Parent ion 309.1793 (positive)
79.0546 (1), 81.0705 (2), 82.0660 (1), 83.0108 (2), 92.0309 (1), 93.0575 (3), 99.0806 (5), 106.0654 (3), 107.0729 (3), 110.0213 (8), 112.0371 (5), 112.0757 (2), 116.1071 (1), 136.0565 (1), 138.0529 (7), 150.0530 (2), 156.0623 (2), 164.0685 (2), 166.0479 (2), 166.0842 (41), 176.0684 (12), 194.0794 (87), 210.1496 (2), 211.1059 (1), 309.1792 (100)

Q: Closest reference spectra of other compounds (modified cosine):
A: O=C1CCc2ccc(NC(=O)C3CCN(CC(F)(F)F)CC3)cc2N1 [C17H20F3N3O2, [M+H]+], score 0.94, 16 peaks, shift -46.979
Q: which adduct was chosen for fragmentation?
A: [M+H]+
Q: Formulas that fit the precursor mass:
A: C14H23F3N2O2 (+2.8 ppm), C7H20F4N8O (+7.8 ppm), C13H25FN2O5 (-8.8 ppm), C17H20N6 (-9.5 ppm); 20 CHNOPSFCl formulas within 10 ppm
Q: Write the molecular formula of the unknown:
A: C14H23F3N2O2
Q: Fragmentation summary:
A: 194.0794 C8H11F3NO+; 176.0684 C8H9F3N+; 166.0842 C7H11F3N+; 138.0529 C5H7F3N+; 112.0371 C3H5F3N+; 110.0213 C3H3F3N+; 107.0729 C7H9N+; 99.0806 C6H11O+
Q: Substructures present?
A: amide, tertiary amine, piperidine, trifluoromethyl
Q: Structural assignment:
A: CC1(CNC(=O)C2CCN(CC(F)(F)F)CC2)CCCO1
Q: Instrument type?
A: Bruker timsTOF Pro 2
Q: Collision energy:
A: 20/40/60 eV combined
Q: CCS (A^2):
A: 170.1
